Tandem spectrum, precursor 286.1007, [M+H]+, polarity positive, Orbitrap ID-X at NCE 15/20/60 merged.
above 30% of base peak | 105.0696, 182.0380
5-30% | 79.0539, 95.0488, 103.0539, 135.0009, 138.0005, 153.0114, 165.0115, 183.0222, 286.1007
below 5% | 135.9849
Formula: C15H15N3OS
Smiles: CC(NCc1nc(=O)c2sccc2[nH]1)c1ccccc1
Name: 2-{[(1-phenylethyl)amino]methyl}-3H,4H-thieno[3,2-d]pyrimidin-4-one
